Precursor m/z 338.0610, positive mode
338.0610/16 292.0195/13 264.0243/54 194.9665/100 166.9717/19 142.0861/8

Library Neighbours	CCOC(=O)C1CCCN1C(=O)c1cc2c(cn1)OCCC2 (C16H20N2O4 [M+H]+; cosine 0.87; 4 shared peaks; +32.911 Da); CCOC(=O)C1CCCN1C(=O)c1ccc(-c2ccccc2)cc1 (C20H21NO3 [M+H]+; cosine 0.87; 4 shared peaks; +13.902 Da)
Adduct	[M+H]+
Candidate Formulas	C16H16ClNO3S (-0.6 ppm), C9H15F4N3O2S2 (-1.4 ppm), C17H8F5NO (+3.3 ppm); 46 CHNOPSFCl formulas within 5 ppm
Formula	C16H16ClNO3S
Fragments	292.0195 C14H11ClNO2S+; 264.0243 C13H11ClNOS+; 194.9665 C9H4ClOS+; 166.9717 C8H4ClS+; 142.0861 C7H12NO2+
Neutral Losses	C2H6O (ethanol) to 292.0195
Groups	ester; amide; benzene ring; pyrrolidine; thiophene; aryl chloride
Smiles	CCOC(=O)C1CCCN1C(=O)c1sc2ccccc2c1Cl
Name	ethyl 1-[(3-chloro-1-benzothien-2-yl)carbonyl]-2-pyrrolidinecarboxylate
Instrument	Orbitrap ID-X
Collision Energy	NCE 15/20/60 merged
